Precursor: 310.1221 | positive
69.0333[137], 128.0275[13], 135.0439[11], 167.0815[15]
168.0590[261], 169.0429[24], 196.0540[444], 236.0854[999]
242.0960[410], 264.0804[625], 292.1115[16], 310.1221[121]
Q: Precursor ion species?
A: [M+H]+
Q: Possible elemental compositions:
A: C8H18F3N3O6 (+0.2 ppm), C14H19N3O3S (+0.4 ppm), C12H21FNO5P (+2.2 ppm), C8H20N7O2PS (+3.7 ppm), C11H17F6NO2 (-4.9 ppm); 19 CHNOPSFCl formulas within 5 ppm
Q: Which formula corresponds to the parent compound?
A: C14H19N3O3S
Q: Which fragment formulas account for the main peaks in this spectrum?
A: 264.0804 C12H14N3O2S+, 242.0960 C10H16N3O2S+, 236.0854 C11H14N3OS+, 196.0540 C8H10N3OS+, 168.0590 C7H10N3S+
Q: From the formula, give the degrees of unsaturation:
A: 7
Q: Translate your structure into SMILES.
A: CCOC(=O)C(CC)Sc1ccc(NC(=O)C2CC2)nn1
Q: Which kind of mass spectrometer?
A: Orbitrap ID-X
Q: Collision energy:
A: NCE 30%
